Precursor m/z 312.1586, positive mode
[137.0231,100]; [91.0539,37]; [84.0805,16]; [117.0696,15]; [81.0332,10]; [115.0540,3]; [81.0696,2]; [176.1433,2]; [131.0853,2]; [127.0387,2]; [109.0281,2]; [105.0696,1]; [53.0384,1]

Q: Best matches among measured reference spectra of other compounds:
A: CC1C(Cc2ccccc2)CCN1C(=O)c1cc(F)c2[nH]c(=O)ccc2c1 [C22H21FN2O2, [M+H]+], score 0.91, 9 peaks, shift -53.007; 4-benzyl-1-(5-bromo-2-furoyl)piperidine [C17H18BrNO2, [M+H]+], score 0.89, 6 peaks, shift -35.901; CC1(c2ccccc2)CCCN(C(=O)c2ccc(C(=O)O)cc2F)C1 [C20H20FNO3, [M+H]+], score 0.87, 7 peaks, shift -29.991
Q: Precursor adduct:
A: [M+H]+
Q: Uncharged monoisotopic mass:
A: 311.1521
Q: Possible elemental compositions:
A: C11H25N3O5S (-0.5 ppm), C13H22N5O2P (+0.7 ppm), C9H19F2N7O3 (-1.4 ppm), C19H21NO3 (-2.6 ppm), C12H21N7OS (-4.8 ppm); 15 CHNOPSFCl formulas within 5 ppm
Q: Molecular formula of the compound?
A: C19H21NO3
Q: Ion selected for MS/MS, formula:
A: C19H22NO3+
Q: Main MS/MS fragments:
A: 137.0231 C7H5O3+, 91.0539 C7H7+, 84.0805 C5H10N+
Q: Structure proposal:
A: O=C(c1ccc(O)cc1O)N1CCCCC1Cc1ccccc1
Q: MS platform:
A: Orbitrap ID-X
Q: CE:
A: 60% (normalized)
